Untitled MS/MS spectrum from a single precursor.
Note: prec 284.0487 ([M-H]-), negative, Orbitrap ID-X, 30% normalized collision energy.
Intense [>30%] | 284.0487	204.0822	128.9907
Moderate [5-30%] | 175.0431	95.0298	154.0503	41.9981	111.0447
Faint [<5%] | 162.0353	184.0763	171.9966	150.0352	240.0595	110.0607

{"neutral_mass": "285.0568", "precursor_ion": "C13H12ClFNO3-", "diagnostic_ions": "41.9981 = cyanate", "formula": "C13H13ClFNO3", "groups": "carboxylic acid, amide, benzene ring, aryl fluoride, aryl chloride", "smiles": "c1ccc(F)c(Cl)c1C(=O)NC1(C(=O)O)CCCC1"}
